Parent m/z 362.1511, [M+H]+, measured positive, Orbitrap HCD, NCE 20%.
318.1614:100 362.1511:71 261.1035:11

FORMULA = C18H20FN3O4
GROUPS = carboxylic acid, tertiary amine, aniline nitrogen, benzene ring, pyridine, piperazine, aryl fluoride
SMILES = C1(C)COc2c(N3CCN(C)CC3)c(F)cc3c(=O)c(C(=O)O)cn1c23
NAME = Levofloxacin
REPORTED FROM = Streptomyces hygroscopicus
